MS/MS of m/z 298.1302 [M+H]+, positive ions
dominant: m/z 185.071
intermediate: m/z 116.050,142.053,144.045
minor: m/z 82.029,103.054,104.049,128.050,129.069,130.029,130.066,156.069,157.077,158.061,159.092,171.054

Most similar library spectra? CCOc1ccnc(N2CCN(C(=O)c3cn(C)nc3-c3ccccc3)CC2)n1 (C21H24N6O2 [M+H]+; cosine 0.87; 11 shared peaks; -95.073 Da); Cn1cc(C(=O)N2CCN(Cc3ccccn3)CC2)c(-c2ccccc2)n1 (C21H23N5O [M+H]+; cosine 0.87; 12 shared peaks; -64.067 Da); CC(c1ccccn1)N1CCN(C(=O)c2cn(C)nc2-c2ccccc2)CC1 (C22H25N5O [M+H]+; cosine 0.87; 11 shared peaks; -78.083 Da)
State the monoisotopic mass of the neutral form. 297.1226
Top-ranked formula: C15H15N5O2
Which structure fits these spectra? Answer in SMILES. CC(NC(=O)c1cn(C)nc1-c1ccccc1)c1ncon1
Instrument: Bruker timsTOF Pro 2
Which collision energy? 40 eV
CCS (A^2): 170.6
